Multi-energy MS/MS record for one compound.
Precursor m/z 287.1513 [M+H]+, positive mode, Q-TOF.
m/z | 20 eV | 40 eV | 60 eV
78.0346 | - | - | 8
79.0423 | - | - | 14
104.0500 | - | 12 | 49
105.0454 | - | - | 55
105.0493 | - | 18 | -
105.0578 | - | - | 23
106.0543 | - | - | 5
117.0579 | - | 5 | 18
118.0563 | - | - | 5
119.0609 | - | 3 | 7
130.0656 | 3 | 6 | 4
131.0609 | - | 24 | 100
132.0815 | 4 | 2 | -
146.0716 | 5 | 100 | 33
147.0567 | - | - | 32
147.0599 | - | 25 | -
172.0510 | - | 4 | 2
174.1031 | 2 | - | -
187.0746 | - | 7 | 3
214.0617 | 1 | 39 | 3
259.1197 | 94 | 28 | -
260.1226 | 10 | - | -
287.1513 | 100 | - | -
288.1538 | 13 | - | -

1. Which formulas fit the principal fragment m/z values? 259.1197 C13H15N4O2+, 214.0617 C11H8N3O2+, 147.0567 C8H7N2O+, 146.0716 C8H8N3+, 117.0579 C8H7N+, 105.0578 C7H7N+, 105.0454 C6H5N2+, 104.0500 C7H6N+
2. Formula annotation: C15H18N4O2
3. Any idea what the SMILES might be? CCNC(=O)Cc1nc(C2(c3ccncc3)CCC2)no1
